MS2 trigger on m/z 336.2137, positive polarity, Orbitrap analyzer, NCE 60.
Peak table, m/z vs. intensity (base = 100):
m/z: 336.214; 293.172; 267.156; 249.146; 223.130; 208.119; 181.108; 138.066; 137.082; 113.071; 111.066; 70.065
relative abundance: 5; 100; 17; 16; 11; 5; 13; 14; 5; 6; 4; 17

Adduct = [M+H]+
Neutral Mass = 335.2070
Precursor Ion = C15H26N7O2+
Fragments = 293.172 C13H21N6O2+; 267.156 C11H19N6O2+; 249.146 C11H17N6O+; 223.130 C9H15N6O+; 70.065 C4H8N+
Neutral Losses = C4H9NO (morpholine) to 249.146
Formula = C15H25N7O2
Rdbe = 7
Groups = secondary amine; piperazine; morpholine
Smiles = c1(N2CCOCC2)nc(N2CCNCC2)nc(N2CCOCC2)n1
